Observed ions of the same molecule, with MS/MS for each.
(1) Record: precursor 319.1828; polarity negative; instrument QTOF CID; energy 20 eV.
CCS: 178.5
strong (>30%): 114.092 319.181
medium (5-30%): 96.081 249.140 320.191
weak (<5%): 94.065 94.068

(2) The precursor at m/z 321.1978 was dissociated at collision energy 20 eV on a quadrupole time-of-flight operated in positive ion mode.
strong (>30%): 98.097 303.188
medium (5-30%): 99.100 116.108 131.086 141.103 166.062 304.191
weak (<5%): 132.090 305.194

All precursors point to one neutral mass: 320.1901 from 319.1828 as [M-H]-; 320.1905 from 321.1978 as [M+H]+.
FORMULA: C18H25FN2O2
FRAGMENTS: from the [M+H]+ precursor, 303.188 C18H24FN2O+; 141.103 C7H13N2O+; 131.086 C10H11+; 116.108 C6H14NO+; 98.097 C6H12N+
SMILES: CN(CC(O)C1CC1)C(=O)NCC1(c2ccc(F)cc2)CCC1
NAME: 3-(2-cyclopropyl-2-hydroxyethyl)-1-{[1-(4-fluorophenyl)cyclobutyl]methyl}-3-methylurea
